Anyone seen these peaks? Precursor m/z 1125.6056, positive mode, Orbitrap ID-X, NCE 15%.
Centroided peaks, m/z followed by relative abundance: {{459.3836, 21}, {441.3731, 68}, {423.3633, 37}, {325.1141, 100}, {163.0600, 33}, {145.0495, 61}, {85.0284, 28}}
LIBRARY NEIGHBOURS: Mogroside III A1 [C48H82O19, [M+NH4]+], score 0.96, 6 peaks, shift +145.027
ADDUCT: [M+H]+
FORMULA: C54H92O24
NP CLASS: Terpenoids / Triterpenoids / Cucurbitane triterpenoids
SMILES: CC(CCC(OC1OC(COC2OC(CO)C(O)C(O)C2O)C(O)C(O)C1O)C(C)(C)O)C1CCC2(C)C3CC=C4C(CCC(OC5OC(COC6OC(CO)C(O)C(O)C6O)C(O)C(O)C5O)C4(C)C)C3(C)C(O)CC12C
NAME: Mogroside IV-A
MAIN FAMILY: Cucurbitaceae
